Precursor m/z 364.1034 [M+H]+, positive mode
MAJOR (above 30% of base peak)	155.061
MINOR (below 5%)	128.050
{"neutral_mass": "363.0954", "formula": "C19H14FN5S", "fragments": "155.061 C10H7N2+", "smiles": "Cn1c(SCc2cn3ccccc3c2C#N)nnc1-c1ccccc1F", "instrument": "Bruker timsTOF Pro 2", "collision_energy": "40 eV", "ccs": "180.6"}
